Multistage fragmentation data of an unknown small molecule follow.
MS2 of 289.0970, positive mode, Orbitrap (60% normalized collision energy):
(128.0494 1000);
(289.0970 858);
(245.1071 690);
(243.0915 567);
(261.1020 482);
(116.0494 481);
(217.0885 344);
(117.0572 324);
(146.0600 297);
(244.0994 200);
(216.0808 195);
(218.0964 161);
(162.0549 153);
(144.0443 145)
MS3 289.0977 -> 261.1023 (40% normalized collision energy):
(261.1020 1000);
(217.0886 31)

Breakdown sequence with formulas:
C18H13N2O2+ -(CO)-> C17H13N2O+
Question: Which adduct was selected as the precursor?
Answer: [M+H]+
Question: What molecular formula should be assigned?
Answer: C18H12N2O2
Question: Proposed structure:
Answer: O=C(O)c1cc(-c2c[nH]c3ccccc23)nc2ccccc12
